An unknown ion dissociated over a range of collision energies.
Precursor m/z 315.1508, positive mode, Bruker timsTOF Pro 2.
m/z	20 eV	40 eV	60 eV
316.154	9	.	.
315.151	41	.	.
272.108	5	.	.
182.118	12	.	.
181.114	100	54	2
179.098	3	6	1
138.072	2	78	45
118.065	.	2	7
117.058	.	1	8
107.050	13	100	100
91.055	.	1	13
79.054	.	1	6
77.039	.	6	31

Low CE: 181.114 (C10H14FN2+) most intense. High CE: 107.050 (C7H7O+) most intense.
- How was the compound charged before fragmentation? [M+H]+
- Major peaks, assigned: 181.114 C10H14FN2+, 138.072 C8H9FN+, 107.050 C7H7O+, 91.055 C7H7+, 77.039 C6H5+
- Formula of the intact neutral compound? C18H19FN2O2
- Output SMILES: O=C(Cc1ccc(O)cc1)N1CCN(c2ccccc2F)CC1
- Compound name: 1-[4-(2-fluorophenyl)piperazin-1-yl]-2-(4-hydroxyphenyl)ethan-1-one
